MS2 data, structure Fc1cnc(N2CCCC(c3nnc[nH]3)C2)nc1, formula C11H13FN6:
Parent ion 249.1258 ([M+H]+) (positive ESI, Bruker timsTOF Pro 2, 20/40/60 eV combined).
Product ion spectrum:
96.056 4
97.020 7
99.036 5
108.056 5
120.056 4
126.047 20
136.087 28
140.062 9
166.078 5
180.094 5
247.111 6
249.127 100
CCS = 149.9
